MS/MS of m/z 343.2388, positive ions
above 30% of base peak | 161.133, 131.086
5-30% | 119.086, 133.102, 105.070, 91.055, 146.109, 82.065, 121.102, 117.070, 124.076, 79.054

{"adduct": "[M+H]+", "neutral_mass": "342.2307", "formula": "C21H30N2O2", "fragments": "161.133 C12H17+; 146.109 C11H14+; 133.102 C10H13+; 131.086 C10H11+; 124.076 C7H10NO+; 91.055 C7H7+; 82.065 C5H8N+", "groups": "amide, benzene ring", "smiles": "Cc1noc(C)c1C(C)CC(=O)NCc1c(C)c(C)c(C)c(C)c1C", "name": "3-(3,5-dimethyl-1,2-oxazol-4-yl)-N-[(2,3,4,5,6-pentamethylphenyl)methyl]butanamide", "instrument": "Bruker timsTOF Pro 2", "collision_energy": "60 eV", "ccs": "175.0"}
